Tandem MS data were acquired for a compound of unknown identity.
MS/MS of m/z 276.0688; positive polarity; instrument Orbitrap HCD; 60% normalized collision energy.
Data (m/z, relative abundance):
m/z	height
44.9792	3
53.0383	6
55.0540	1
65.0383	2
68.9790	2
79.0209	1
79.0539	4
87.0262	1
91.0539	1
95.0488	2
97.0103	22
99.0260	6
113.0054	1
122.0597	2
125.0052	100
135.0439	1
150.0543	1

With [M+H]+ as the ion type, we get M = 276.0688 - 1.0073 = 275.0615.
Taking C14H13NO3S from the 19 candidates at 5 ppm (-0.3 ppm error, RDBE 9).
Fragment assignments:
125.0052 C6H5OS+, loss of C8H9NO2
99.0260 C5H7S+, loss of C9H7NO3
97.0103 C5H5S+, loss of C9H9NO3
79.0539 C6H7+, loss of C8H7NO3S
Candidate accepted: Cc1cc(NC(=O)c2cscc2C)ccc1C(=O)O, C14H13NO3S.
